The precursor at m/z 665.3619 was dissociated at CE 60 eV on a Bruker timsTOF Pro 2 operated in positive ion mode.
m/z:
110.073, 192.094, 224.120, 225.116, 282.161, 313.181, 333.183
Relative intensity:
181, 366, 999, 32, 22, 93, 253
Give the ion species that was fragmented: [2M+H]+. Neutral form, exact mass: 332.1761. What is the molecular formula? C16H21FN6O. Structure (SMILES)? CCc1ncnc(N2CC(OC)CC2c2nnc3n2CCC3)c1F. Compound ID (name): 4-ethyl-5-fluoro-6-[(2S,4R)-4-methoxy-2-{5H,6H,7H-pyrrolo[2,1-c][1,2,4]triazol-3-yl}pyrrolidin-1-yl]pyrimidine.
